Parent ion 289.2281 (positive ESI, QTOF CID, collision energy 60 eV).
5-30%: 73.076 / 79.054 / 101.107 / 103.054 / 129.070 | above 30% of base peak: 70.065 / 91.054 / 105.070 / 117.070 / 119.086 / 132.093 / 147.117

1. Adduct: [M+H]+
2. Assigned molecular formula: C18H28N2O
3. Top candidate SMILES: c1cc(C(C)C)ccc1C(C)CC(=O)N(C)C1CCNC1
